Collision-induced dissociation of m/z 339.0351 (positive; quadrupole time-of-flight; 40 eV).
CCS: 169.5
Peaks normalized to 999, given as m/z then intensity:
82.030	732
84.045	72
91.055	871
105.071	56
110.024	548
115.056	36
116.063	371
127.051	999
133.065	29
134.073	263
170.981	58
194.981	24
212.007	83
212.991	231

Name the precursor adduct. [M+H]+. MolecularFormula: C14H15BrN2O3. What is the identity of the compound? N-[2-(3-bromophenyl)-1-hydroxypropan-2-yl]-3-methyl-1,2-oxazole-4-carboxamide. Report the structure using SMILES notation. Cc1nocc1C(=O)NC(C)(CO)c1cccc(Br)c1.
